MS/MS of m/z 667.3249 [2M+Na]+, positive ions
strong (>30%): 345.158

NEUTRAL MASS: 322.1681
FORMULA: C20H22N2O2
PRECURSOR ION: C40H44N4NaO4+
FRAGMENTS: 345.158 C20H22N2NaO2+
INSTRUMENT: Bruker timsTOF Pro 2
COLLISION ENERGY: 20/40/60 eV combined
CCS: 258.6
